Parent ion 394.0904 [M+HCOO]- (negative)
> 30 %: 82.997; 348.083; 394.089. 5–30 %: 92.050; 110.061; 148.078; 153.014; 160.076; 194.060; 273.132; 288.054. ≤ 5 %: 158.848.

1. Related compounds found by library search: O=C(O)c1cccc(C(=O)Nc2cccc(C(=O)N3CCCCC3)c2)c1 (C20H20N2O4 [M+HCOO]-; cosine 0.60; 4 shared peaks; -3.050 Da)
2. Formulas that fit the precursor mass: C16H19N3O2S2 (+0.9 ppm), C9H24N3O5PS2 (+7.7 ppm), C20H15NO5 (-8.1 ppm); 95 CHNOPSFCl formulas within 10 ppm
3. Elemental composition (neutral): C16H19N3O2S2
4. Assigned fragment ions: 348.083 C16H18N3O2S2-, 288.054 C15H14NOS2-, 153.014 C6H5N2OS-, 110.061 C6H8NO-, 82.997 C4H3S-
5. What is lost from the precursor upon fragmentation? CH2O2 (formic acid from the adduct) to 348.083
6. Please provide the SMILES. NC(=O)NC(CC(=O)N1CCCC1c1cccs1)c1cccs1
7. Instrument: Bruker timsTOF Pro 2
8. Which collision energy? 20/40/60 eV combined
9. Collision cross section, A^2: 189.0
